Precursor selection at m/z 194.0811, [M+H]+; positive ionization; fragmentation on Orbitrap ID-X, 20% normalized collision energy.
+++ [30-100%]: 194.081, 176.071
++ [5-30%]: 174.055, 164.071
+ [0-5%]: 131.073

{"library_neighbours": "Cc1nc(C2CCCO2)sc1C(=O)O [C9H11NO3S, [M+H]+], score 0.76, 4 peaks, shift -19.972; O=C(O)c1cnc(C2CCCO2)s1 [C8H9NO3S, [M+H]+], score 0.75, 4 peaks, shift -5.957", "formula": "C10H11NO3", "fragments": "176.071 C10H10NO2+; 164.071 C9H10NO2+", "rdbe": "6", "name": "2-(Oxolan-2-yl)pyridine-4-carboxylic acid", "smiles": "C(=O)(O)c1ccnc(C2CCCO2)c1"}
